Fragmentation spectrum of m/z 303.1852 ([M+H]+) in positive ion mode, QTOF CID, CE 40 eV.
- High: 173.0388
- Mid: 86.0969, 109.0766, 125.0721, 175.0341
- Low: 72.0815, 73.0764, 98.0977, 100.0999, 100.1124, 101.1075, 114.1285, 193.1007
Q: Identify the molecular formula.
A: C13H26N4O2S
Q: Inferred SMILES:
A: CCN(CC)CCCNS(=O)(=O)c1c(C)nn(C)c1C
Q: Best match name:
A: N-[3-(diethylamino)propyl]-1,3,5-trimethyl-1H-pyrazole-4-sulfonamide
